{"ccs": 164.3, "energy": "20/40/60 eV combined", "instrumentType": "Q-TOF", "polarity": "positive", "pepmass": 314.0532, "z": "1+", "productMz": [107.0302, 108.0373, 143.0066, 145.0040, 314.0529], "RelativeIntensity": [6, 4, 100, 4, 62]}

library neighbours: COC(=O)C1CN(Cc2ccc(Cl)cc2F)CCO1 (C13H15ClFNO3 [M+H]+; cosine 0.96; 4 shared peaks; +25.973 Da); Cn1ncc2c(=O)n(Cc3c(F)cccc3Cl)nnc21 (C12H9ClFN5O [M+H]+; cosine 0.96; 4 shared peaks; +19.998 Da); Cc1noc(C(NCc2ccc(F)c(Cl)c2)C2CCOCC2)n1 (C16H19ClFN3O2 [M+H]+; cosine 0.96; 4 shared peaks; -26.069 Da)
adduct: [M+H]+
formula: C13H13ClFN3OS
fragments: 108.0373 C7H5F+; 107.0302 C7H4F+
smiles: C(C)c1nnsc1C(=O)N(C)Cc1c(F)cccc1Cl
name: N-[(2-chloro-6-fluorophenyl)methyl]-4-ethyl-N-methyl-1,2,3-thiadiazole-5-carboxamide
